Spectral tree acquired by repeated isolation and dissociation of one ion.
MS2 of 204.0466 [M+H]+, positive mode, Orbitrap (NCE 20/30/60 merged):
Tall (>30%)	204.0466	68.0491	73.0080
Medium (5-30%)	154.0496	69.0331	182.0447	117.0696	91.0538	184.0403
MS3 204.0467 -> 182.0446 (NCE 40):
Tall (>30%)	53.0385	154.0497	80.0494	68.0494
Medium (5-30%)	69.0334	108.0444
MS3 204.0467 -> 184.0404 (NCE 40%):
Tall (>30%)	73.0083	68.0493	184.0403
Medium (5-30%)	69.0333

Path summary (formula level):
C8H8F2NO3+ -(FH)-> C8H7FNO3+
Q: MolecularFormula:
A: C8H7F2NO3
Q: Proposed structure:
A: c1(C2CC2)nc(C(F)F)c(C(=O)O)o1
